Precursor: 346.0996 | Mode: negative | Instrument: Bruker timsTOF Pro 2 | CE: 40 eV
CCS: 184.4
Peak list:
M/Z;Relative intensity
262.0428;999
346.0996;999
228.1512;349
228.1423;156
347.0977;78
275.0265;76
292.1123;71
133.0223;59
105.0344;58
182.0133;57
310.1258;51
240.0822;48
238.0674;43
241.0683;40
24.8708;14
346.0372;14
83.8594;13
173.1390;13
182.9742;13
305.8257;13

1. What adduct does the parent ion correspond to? [M-H]-
2. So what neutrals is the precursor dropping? ClH (hydrogen chloride) to 310.1258
3. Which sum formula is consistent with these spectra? C14H22ClN3O3S
4. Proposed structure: CC(C)CNc1ncc(S(=O)(=O)N2CCC(O)CC2)cc1Cl
5. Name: 1-({5-chloro-6-[(2-methylpropyl)amino]pyridin-3-yl}sulfonyl)piperidin-4-ol
